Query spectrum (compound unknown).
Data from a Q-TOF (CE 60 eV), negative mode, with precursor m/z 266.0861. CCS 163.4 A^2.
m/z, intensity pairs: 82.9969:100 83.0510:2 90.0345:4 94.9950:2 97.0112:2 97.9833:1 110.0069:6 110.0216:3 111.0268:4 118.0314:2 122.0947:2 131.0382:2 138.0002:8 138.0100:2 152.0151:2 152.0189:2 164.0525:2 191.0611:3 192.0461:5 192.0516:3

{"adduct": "[M-H]-", "neutral_losses": "C3H6O2 (C3H6O2 (methyl acetate or propionic acid)) to 192.0516", "formula": "C13H17NO3S", "smiles": "O=C(O)CCC1CCCN(C(=O)c2ccsc2)C1"}
